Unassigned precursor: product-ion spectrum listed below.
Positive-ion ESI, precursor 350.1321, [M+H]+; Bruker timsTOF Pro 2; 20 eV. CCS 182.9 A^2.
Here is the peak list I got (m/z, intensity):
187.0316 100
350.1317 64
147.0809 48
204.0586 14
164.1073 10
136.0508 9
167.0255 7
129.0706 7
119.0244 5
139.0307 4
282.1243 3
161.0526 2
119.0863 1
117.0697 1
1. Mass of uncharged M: 349.1238
2. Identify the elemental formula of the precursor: C17H18F2N3O3+
3. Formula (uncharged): C17H17F2N3O3
4. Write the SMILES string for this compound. FC(F)Oc1ccc(NC(=O)NC2c3ccccc3CCC2O)cn1
5. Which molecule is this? rac-1-[6-(difluoromethoxy)pyridin-3-yl]-3-[(1R,2S)-2-hydroxy-1,2,3,4-tetrahydronaphthalen-1-yl]urea
